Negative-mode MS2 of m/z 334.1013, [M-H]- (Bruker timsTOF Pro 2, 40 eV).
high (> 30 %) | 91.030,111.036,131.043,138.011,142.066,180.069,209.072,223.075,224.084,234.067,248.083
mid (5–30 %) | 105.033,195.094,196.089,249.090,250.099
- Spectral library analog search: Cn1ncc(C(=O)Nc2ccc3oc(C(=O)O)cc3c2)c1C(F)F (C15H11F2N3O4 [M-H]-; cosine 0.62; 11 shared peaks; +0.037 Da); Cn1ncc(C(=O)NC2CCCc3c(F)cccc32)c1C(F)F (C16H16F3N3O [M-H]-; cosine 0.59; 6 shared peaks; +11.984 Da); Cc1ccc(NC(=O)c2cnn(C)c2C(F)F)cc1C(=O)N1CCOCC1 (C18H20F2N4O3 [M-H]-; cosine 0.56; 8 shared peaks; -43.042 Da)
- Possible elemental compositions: C16H15F2N3O3 (+1.3 ppm), C14H17F4N3S (+1.9 ppm), C19H17N3OS (-2.0 ppm), C8H19F2N5O5S (+3.2 ppm); 70 CHNOPSFCl formulas within 10 ppm
- What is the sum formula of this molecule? C16H15F2N3O3
- Determine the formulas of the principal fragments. 131.043 C5H5F2N2-, 111.036 C5H4FN2-, 91.030 C5H3N2-
- What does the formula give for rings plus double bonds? 10
- What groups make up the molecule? carboxylic acid; amide; benzene ring; pyrazole
- Translate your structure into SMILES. Cn1ncc(C(=O)Nc2ccc(C3CC3C(=O)O)cc2)c1C(F)F
